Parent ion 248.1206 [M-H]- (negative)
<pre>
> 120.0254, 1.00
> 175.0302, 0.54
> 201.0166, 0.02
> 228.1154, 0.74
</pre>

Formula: C13H16FN3O
Name: N-(butan-2-yl)-2-[(4-cyano-2-fluorophenyl)amino]acetamide
Smiles: CCC(C)NC(=O)CNc1ccc(C#N)cc1F
Instrument: Bruker timsTOF Pro 2
Collision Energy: 20 eV
Ccs: 177.4
